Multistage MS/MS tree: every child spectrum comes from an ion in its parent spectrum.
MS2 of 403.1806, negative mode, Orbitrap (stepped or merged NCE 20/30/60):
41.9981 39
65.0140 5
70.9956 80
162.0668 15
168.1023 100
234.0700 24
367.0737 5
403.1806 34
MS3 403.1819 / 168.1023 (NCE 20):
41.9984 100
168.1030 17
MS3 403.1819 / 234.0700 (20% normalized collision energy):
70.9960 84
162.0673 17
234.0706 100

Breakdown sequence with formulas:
C20H27N4O3S-, minus C11H13N3OS gives C9H14NO2-
C20H27N4O3S-, minus C9H15NO2 gives C11H12N3OS-
Q: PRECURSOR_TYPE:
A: [M-H]-
Q: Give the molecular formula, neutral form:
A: C20H28N4O3S
Q: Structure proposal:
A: O=C(NCC(O)C1CCCCC1)c1sc(-c2c(C)c(C)nn(C)c2=O)nc1C
